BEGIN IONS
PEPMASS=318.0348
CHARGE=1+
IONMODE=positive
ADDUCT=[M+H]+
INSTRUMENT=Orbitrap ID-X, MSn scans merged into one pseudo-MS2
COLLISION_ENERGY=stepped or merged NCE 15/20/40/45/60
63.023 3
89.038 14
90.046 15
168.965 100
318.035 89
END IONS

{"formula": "C13H12BrN5", "groups": "benzene ring; pyrazole; pyrimidine; aryl bromide", "smiles": "Cn1ncc2c(NCc3cccc(Br)c3)ncnc21", "name": "N-[(3-bromophenyl)methyl]-1-methyl-1H-pyrazolo[3,4-d]pyrimidin-4-amine"}
